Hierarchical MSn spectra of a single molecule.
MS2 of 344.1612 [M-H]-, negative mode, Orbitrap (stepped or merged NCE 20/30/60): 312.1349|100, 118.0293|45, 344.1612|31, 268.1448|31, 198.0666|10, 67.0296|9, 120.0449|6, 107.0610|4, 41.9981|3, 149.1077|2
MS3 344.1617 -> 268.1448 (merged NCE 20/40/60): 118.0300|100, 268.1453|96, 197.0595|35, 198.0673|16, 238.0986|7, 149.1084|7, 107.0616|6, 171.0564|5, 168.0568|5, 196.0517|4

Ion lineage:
C18H22N3O4- -(C2H4O3)-> C16H18N3O-
Proposed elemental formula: C18H23N3O4. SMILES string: CCC(CC)n1nccc1C(=O)NC(C(=O)OC)c1cccc(O)c1.
